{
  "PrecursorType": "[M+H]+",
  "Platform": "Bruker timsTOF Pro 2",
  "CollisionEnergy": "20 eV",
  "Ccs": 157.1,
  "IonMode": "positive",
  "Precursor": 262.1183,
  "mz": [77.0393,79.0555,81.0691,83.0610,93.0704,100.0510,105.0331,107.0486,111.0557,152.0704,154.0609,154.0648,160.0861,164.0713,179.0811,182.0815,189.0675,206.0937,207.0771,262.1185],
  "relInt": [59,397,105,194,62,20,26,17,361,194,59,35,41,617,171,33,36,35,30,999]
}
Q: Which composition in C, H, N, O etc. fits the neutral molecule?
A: C13H15N3O3
Q: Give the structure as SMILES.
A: CCc1nc(CN2C(=O)C3CC=CCC3C2=O)no1
Q: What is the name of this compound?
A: 2-[(5-ethyl-1,2,4-oxadiazol-3-yl)methyl]-2,3,3a,4,7,7a-hexahydro-1H-isoindole-1,3-dione
